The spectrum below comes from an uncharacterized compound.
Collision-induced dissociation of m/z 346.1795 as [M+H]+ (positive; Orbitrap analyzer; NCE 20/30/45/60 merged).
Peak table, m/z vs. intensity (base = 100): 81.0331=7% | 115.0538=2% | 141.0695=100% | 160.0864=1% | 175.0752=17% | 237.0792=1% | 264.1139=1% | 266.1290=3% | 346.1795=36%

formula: C23H23NO2
smiles: CN(Cc1cccc2ccccc12)C(=O)c1ccc2c(c1)CC(C)(C)O2
